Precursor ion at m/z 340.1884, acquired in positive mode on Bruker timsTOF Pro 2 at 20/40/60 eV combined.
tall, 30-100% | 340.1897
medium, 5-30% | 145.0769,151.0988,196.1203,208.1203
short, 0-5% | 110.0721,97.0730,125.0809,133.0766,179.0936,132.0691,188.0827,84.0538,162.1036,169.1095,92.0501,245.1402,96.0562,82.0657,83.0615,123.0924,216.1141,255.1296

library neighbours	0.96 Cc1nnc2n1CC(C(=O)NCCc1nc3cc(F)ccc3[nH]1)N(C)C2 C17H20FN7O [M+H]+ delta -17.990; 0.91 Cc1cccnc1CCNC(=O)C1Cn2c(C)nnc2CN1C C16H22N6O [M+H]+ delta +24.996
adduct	[M+H]+
neutral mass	339.1808
candidate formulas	C17H21N7O (+1.1 ppm), C14H22FN7O2 (-2.3 ppm), C19H27F2NS (-6.2 ppm), C17H26FN3OS (+9.0 ppm); 33 CHNOPSFCl formulas within 10 ppm
formula	C17H21N7O
smiles	Cc1nnc2n1CC(C(=O)NCCc1nc3ccccc3[nH]1)N(C)C2
